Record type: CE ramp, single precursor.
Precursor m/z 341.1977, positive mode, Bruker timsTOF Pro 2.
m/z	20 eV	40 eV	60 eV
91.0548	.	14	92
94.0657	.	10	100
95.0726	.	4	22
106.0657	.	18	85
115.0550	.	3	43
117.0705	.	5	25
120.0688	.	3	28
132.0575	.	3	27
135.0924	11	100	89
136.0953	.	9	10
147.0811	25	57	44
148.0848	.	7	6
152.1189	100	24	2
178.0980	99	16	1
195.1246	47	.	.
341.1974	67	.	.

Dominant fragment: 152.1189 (C8H14N3+) at low energy, 94.0657 (C6H8N+) at high energy.
{"adduct": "[M+H]+", "fragments": "195.1246 C9H15N4O+, 178.0980 C9H12N3O+, 152.1189 C8H14N3+, 147.0811 C10H11O+, 135.0924 C8H11N2+, 132.0575 C7H6N3+, 120.0688 C7H8N2+, 117.0705 C9H9+", "formula": "C19H24N4O2", "name": "1-{[6-(dimethylamino)pyridin-2-yl]methyl}-3-(4-methoxy-2,3-dihydro-1H-inden-1-yl)urea", "smiles": "COc1cccc2c1CCC2NC(=O)NCc1cccc(N(C)C)n1"}
